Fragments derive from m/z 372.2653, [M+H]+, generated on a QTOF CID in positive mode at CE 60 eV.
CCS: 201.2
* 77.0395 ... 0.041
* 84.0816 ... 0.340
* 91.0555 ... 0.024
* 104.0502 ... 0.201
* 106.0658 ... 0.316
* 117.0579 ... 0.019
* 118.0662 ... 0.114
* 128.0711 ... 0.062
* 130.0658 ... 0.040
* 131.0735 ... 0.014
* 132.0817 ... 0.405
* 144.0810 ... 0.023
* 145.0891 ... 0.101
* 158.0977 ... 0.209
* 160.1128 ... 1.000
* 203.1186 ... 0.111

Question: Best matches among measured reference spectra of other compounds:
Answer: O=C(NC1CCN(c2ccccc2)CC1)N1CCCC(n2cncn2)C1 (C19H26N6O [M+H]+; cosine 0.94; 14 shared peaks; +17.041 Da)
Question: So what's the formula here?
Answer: C22H33N3O2
Question: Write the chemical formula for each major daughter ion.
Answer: 160.1128 C11H14N+, 132.0817 C9H10N+, 84.0816 C5H10N+
Question: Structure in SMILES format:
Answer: O=C(NC1CCN(c2ccccc2)CC1)N1CCC(OC2CCCC2)CC1
